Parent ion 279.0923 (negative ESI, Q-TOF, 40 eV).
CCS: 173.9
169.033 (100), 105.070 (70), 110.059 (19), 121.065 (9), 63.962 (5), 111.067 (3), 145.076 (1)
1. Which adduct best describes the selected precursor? [M-H]-
2. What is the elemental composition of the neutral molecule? C12H16N4O2S
3. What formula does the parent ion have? C12H15N4O2S-
4. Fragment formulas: 169.033 C8H9O2S-, 111.067 C4H7N4-, 105.070 C8H9-, 63.962 O2S-
5. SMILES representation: CCc1n[nH]c(NS(=O)(=O)c2cc(C)ccc2C)n1
